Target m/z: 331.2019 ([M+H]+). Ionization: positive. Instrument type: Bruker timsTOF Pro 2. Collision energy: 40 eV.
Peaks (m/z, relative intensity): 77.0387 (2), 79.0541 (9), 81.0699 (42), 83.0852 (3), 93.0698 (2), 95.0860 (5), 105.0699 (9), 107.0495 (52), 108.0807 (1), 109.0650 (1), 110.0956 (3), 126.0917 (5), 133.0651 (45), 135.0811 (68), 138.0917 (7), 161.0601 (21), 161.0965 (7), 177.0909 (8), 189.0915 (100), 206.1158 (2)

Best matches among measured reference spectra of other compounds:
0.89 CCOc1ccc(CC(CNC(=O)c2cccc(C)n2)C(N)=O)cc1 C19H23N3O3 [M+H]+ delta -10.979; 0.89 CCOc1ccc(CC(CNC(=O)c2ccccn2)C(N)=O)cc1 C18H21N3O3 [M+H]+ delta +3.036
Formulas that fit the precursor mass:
C19H26N2O3 (+0.9 ppm), C17H28F2N2S (+1.5 ppm), C15H30F3O2P (+3.2 ppm), C14H26F4N2O2 (+4.8 ppm), C19H26F4 (-7.4 ppm); 25 CHNOPSFCl formulas within 10 ppm
Which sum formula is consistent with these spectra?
C19H26N2O3
Precursor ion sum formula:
C19H27N2O3+
Note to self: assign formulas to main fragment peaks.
189.0915 C12H13O2+; 135.0811 C9H11O+; 107.0495 C7H7O+
Which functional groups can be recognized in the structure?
amide; benzene ring
Can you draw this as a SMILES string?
CCOc1ccc(CC(CNC(=O)C2CC=CCC2)C(N)=O)cc1
Which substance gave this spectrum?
3-[(cyclohex-3-en-1-yl)formamido]-2-[(4-ethoxyphenyl)methyl]propanamide
